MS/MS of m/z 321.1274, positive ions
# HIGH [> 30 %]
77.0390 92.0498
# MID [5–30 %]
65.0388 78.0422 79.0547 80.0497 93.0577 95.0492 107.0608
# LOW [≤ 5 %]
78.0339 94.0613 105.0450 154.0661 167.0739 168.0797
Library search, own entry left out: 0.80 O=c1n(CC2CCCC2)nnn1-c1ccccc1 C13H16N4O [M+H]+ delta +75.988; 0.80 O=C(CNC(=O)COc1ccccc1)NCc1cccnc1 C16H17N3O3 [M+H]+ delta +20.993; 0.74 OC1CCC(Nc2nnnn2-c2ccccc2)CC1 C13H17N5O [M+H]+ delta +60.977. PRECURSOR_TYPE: [M+H]+. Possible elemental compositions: C16H20N2O3S (+2.1 ppm), C15H22ClFO4 (+3.3 ppm), C12H24F3O2PS (+4.5 ppm), C17H13FN6 (+4.8 ppm), C10H23Cl2FN4O2 (+6.0 ppm); 55 CHNOPSFCl formulas within 10 ppm. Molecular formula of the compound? C16H20N2O3S. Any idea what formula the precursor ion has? C16H21N2O3S+. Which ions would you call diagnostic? 77.0390 = phenyl. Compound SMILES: COc1ccccc1S(=O)(=O)N(Cc1ccccn1)C(C)C. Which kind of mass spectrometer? Bruker timsTOF Pro 2. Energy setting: 60 eV. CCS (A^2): 168.3.
